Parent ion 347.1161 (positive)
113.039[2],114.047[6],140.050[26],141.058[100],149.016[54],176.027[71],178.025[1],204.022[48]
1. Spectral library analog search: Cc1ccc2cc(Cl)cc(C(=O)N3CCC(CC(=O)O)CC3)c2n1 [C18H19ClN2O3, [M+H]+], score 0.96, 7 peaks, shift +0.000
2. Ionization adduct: [M+H]+
3. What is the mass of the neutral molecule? 346.1084
4. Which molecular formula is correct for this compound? C18H19ClN2O3
5. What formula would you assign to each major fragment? 204.022 C11H7ClNO+; 176.027 C10H7ClN+; 141.058 C10H7N+; 140.050 C10H6N+
6. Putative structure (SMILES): Cc1ccc2cc(Cl)cc(C(=O)N3CCCCC3CC(=O)O)c2n1
7. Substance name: 2-[1-(6-chloro-2-methylquinoline-8-carbonyl)piperidin-2-yl]acetic acid
8. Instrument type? Bruker timsTOF Pro 2
9. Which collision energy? 60 eV
10. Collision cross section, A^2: 175.9
